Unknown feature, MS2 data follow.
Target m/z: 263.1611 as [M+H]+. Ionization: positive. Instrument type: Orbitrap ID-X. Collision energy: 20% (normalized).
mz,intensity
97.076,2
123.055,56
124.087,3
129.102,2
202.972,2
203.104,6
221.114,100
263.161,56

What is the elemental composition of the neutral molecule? C12H18N6O. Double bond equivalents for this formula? 7. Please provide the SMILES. Cc1cc(C(=O)NCc2nncn2C(C)C)n(C)n1. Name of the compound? 1,3-dimethyl-N-{[4-(propan-2-yl)-4H-1,2,4-triazol-3-yl]methyl}-1H-pyrazole-5-carboxamide.
